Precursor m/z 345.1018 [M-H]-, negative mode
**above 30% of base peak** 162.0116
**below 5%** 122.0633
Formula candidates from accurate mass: C18H19ClN2O3 (+1.9 ppm), C16H18N4O3S (-2.6 ppm), C16H15F5N2O (-4.0 ppm), C11H22O12 (-5.9 ppm); 92 CHNOPSFCl formulas within 10 ppm
Which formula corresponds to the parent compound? C18H19ClN2O3
Interpreted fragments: 162.0116 C9H5ClN-
Annotated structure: O=C(NC1CCOC12CCOCC2)c1ccnc2cc(Cl)ccc12
Instrument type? Bruker timsTOF Pro 2
Energy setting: 60 eV
Collision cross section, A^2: 182.4
